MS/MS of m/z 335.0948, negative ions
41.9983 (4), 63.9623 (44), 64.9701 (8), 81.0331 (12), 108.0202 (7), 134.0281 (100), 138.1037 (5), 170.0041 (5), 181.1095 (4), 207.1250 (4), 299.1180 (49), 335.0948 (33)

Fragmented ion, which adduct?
[M+Cl]-
Neutral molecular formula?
C12H20N4O3S
What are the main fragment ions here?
299.1180 C12H19N4O3S-; 207.1250 C10H15N4O-; 138.1037 C7H12N3-; 134.0281 C4H8NO2S-; 108.0202 C4H2N3O-; 81.0331 C3H3N3-; 64.9701 HO2S-; 63.9623 O2S-
Report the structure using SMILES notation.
CC(C)(C)n1cc(NC(=O)N2CCS(=O)(=O)CC2)cn1
Which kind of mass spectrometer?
Orbitrap ID-X, MSn scans merged into one pseudo-MS2
Collision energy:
NCE 15/20/40/60 merged
